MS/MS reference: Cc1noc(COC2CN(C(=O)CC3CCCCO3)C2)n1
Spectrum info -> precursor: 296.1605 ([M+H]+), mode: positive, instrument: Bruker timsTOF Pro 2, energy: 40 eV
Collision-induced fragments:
85.066:100 95.061:21 97.040:20 170.093:19 81.071:13 85.031:11 67.055:9 69.045:9 212.104:8 109.067:8 79.055:6 115.050:5 141.066:4 153.066:4 111.082:3
CCS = 173.8
